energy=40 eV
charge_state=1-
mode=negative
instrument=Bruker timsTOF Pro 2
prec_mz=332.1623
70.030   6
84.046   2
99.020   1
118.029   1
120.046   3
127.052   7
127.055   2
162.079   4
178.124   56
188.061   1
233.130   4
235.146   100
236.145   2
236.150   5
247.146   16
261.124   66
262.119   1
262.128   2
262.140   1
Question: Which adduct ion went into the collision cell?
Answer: [M-H]-
Question: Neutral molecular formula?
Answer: C17H23N3O4
Question: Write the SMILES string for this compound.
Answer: c1(NC(=O)CN2CCC(=O)NC2=O)cccc(COC(C)(C)C)c1
